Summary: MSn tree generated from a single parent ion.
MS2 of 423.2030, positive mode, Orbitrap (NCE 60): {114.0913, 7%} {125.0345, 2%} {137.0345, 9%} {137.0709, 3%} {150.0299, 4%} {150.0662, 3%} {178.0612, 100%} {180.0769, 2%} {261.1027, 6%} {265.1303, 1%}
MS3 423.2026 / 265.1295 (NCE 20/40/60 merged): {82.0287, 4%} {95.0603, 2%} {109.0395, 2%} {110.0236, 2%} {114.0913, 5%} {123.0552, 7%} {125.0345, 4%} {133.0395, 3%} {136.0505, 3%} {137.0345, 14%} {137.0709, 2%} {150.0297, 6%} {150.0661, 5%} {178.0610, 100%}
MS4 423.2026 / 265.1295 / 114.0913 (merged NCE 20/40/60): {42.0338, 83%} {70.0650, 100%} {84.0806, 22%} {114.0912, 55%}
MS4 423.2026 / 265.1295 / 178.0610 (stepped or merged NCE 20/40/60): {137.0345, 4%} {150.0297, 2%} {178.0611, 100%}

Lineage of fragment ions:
C23H27N4O4+, minus C11H10O gives C12H17N4O3+, minus C6H5N3O2 gives C6H12NO+
C23H27N4O4+, minus C11H10O gives C12H17N4O3+, minus C4H9NO gives C8H8N3O2+
{"adduct": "[M+H]+", "formula": "C23H26N4O4", "smiles": "COc1ccc2ccccc2c1C1NC(=O)NC2=C1C(=O)N(CCN1CCOCC1)C2"}
